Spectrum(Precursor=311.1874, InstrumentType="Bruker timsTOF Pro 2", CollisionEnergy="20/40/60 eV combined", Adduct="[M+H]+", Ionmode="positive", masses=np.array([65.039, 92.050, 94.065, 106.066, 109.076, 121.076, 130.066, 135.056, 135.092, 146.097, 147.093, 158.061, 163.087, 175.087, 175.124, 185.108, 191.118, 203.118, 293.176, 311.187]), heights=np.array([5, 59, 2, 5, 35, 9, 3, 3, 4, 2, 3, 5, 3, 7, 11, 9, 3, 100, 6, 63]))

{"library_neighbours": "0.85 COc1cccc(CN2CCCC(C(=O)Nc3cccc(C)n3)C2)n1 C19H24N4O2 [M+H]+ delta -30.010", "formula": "C18H22N4O", "groups": "amide; tertiary amine; pyridine; piperidine", "smiles": "c1ccc(C)nc1NC(=O)C1CCCN(Cc2ccccn2)C1"}
